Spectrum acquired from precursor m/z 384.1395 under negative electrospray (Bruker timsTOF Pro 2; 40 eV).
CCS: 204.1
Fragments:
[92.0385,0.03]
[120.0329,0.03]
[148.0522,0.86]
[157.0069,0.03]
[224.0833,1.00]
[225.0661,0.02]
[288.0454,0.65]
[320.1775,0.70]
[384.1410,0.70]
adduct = [M-H]-
formula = C20H23N3O3S
name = 6-{1-phenyl-2-azaspiro[3.5]nonane-2-carbonyl}pyridine-3-sulfonamide
smiles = c1cc(C(=O)N2CC3(CCCCC3)C2c2ccccc2)ncc1S(N)(=O)=O
